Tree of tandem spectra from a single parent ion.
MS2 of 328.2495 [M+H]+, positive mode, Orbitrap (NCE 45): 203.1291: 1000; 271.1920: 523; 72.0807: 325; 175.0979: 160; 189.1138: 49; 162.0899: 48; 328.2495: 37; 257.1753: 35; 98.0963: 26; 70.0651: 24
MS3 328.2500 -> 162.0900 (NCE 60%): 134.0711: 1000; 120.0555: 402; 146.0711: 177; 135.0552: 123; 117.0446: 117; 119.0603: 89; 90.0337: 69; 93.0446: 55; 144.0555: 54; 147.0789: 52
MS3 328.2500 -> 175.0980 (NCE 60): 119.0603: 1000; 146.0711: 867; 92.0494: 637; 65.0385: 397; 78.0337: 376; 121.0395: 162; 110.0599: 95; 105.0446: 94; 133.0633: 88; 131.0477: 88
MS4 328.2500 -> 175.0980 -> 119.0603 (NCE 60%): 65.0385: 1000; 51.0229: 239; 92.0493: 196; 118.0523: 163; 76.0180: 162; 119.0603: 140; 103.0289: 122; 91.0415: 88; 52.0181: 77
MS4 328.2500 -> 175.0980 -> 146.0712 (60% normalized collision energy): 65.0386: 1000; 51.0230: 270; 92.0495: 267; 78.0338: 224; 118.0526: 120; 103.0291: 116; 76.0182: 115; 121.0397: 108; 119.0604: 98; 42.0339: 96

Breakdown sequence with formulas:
C19H30N5+ -(C11H20N)-> C8H10N4+
C19H30N5+ -(C10H19N)-> C9H11N4+ -(C2H4N2)-> C7H7N2+
C19H30N5+ -(C10H19N)-> C9H11N4+ -(CH3N)-> C8H8N3+
- Give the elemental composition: C19H29N5
- Output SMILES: Cc1c(C)n(C2CCCC2)c2ncnc(N3CCCN(C)CC3)c12
